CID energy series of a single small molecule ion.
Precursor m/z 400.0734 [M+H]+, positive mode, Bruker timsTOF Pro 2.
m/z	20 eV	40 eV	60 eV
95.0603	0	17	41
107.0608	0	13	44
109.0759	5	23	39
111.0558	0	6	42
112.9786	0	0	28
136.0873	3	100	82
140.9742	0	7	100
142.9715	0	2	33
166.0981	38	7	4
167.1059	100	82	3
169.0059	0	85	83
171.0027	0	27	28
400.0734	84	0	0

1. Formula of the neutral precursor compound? C16H18ClN3O5S
2. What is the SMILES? Cn1cc(C2CN(S(=O)(=O)c3cc4c(cc3Cl)OCCO4)CCO2)cn1
